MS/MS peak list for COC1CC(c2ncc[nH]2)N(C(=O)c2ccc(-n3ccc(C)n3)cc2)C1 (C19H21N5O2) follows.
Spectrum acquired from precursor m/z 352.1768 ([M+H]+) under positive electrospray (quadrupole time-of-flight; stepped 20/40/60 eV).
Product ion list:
mz_array = [352.178, 258.124, 185.071, 157.076, 156.069, 155.061, 142.053, 130.066, 128.062, 119.061, 116.050, 103.055, 90.035, 89.039, 78.034]
intensity_array = [35, 4, 100, 19, 4, 3, 3, 8, 3, 47, 19, 2, 2, 3, 2]
label = ["C19H22N5O2+", "C14H16N3O2+", "C11H9N2O+", "C10H9N2+", "C10H8N2+", "C10H7N2+", "C9H6N2+", "C9H8N+", "", "C7H7N2+", "C8H6N+", "", "C6H4N+", "C7H5+", "C5H4N+"]
CCS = 191.7
